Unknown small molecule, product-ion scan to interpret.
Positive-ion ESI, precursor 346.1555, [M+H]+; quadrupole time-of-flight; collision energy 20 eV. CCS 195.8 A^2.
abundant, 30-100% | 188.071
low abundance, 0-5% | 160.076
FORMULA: C21H19N3O2
GROUPS: amide; lactam; nitrile; benzene ring
SMILES: CC1(C)C(=O)Nc2cc(C(=O)NC3(c4cccc(C#N)c4)CC3)ccc21
NAME: N-[1-(3-cyanophenyl)cyclopropyl]-3,3-dimethyl-2-oxo-2,3-dihydro-1H-indole-6-carboxamide
